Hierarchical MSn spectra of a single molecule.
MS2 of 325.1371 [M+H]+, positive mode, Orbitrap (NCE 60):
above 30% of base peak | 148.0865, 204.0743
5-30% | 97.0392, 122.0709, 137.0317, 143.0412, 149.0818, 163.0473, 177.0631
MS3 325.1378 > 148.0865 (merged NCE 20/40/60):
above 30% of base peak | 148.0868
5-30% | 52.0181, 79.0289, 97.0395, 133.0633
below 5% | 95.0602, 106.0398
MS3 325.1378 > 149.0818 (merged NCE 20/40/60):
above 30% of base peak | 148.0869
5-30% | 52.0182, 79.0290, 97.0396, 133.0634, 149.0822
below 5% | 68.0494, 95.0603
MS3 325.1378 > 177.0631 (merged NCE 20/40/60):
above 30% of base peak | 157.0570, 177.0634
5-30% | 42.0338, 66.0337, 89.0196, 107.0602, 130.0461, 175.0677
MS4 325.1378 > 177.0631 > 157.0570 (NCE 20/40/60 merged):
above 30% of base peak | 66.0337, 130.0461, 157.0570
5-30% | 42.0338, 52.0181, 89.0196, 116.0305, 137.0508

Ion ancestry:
C14H16F3N6+ -(C6H6F3N3)-> C8H10N3+
C14H16F3N6+ -(C7H7F3N2)-> C7H9N4+
formula: C14H15F3N6
smiles: Cc1nc(N2CCN(c3cnccn3)CC2)cc(C(F)(F)F)n1
